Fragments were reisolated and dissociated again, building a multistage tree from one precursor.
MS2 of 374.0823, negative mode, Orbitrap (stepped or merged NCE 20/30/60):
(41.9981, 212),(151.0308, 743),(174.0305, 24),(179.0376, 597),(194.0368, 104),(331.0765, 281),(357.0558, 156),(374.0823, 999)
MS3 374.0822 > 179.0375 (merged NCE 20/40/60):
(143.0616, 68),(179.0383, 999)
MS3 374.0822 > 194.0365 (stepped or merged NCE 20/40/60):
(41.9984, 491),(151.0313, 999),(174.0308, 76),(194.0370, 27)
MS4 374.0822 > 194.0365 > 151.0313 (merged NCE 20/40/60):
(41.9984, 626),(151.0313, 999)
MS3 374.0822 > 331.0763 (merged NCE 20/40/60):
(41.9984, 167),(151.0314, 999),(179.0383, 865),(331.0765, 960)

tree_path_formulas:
C17H14ClFN5O2- -(CHNO)-> C16H13ClFN4O-
ADDUCT: [M-H]-
FORMULA: C17H15ClFN5O2
SMILES: CCc1nc2ccc(Cl)cn2c1C(=O)Nc1ccc(F)c(NC(N)=O)c1
